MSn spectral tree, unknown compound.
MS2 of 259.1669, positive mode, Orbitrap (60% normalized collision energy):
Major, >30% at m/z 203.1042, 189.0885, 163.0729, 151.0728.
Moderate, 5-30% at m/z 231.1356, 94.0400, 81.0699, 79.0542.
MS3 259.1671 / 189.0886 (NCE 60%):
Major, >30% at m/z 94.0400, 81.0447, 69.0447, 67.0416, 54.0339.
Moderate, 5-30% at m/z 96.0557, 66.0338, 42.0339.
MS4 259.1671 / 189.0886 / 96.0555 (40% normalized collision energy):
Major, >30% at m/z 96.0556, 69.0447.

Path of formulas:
C13H19N6+, minus C5H10 gives C8H9N6+, minus C4H3N3 gives C4H6N3+
Which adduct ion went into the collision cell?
[M+H]+
Which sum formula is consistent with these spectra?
C13H18N6
Give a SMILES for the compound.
CCn1c(-c2ccn[nH]2)nnc1N1CC2CCC2C1
